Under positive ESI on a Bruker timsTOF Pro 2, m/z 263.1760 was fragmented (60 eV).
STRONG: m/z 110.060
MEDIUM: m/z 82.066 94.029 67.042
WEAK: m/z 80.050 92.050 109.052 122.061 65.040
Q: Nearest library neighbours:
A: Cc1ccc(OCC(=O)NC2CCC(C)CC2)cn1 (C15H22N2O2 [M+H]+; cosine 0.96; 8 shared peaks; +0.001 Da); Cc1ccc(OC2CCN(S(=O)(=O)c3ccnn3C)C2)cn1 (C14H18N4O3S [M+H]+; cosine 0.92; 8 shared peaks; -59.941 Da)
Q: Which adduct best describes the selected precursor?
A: [M+H]+
Q: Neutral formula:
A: C15H22N2O2
Q: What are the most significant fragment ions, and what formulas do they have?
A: 110.060 C6H8NO+; 94.029 C5H4NO+; 82.066 C5H8N+; 80.050 C5H6N+; 67.042 C4H5N+
Q: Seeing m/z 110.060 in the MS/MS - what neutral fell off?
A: C9H15NO
Q: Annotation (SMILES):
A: Cc1ccc(OCC(=O)NC2CCCCCC2)cn1
